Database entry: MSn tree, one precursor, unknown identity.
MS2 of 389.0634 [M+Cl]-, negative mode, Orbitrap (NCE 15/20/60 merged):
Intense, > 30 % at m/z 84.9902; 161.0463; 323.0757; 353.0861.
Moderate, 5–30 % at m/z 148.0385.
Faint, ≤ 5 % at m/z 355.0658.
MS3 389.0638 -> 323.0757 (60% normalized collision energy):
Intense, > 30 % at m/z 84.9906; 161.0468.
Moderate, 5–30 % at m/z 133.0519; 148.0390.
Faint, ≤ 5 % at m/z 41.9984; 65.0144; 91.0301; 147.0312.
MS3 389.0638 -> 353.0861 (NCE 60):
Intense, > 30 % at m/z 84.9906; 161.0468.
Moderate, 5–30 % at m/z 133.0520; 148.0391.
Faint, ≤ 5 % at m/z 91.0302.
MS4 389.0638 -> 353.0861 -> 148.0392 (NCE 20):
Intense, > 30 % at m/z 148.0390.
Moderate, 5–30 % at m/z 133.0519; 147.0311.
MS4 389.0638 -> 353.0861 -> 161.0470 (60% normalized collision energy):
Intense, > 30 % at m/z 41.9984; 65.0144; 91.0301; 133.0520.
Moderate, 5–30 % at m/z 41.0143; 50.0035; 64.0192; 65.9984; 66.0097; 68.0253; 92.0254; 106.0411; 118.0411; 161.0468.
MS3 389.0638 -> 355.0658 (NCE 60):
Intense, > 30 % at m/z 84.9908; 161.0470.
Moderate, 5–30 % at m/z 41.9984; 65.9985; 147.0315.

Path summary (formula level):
C15H13ClF3N4O3- -(CH3ClO)-> C14H10F3N4O2-
C15H13ClF3N4O3- -(ClH)-> C15H12F3N4O3- -(C9H8F3O2)-> C6H4N4O-
C15H13ClF3N4O3- -(ClH)-> C15H12F3N4O3- -(C8H7F3O2)-> C7H5N4O-
- Molecular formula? C15H13F3N4O3
- Resolved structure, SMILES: Cc1noc2ncnc(NC(CO)c3ccccc3OC(F)(F)F)c12
